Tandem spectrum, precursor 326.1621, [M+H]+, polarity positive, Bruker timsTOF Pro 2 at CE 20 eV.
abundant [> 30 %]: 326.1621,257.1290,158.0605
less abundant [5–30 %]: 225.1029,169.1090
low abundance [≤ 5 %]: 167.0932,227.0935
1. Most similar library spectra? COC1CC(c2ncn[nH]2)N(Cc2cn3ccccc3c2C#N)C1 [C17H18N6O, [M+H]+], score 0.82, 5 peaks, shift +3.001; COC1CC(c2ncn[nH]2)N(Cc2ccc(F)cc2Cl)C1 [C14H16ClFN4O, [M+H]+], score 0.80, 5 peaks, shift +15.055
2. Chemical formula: C17H19N5O2
3. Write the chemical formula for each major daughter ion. 257.1290 C15H17N2O2+, 225.1029 C14H13N2O+, 169.1090 C7H13N4O+, 167.0932 C7H11N4O+, 158.0605 C10H8NO+
4. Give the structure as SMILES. COC1CC(c2ncn[nH]2)N(Cc2cc3ccccc3[nH]c2=O)C1
5. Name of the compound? 3-{[(2S,4R)-4-methoxy-2-(1H-1,2,4-triazol-5-yl)pyrrolidin-1-yl]methyl}-1,2-dihydroquinolin-2-one
